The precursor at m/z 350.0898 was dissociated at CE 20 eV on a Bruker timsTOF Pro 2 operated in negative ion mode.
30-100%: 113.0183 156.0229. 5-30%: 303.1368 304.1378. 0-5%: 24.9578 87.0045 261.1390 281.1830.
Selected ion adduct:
[M-H]-
Candidate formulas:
C15H15F2N5OS (+1.5 ppm), C11H20F3NO6S (+2.1 ppm), C12H25ClF2NO2PS (-8.4 ppm), C17H18FNO4S (+8.6 ppm), C15H20F3NOS2 (+9.2 ppm); 91 CHNOPSFCl formulas within 10 ppm
Best-fit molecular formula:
C15H15F2N5OS
Major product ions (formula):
156.0229 C5H6N3OS-, 113.0183 C4H5N2S-
Translate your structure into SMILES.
Cc1csc(NC(=O)NCCc2nc3ccccc3n2C(F)F)n1
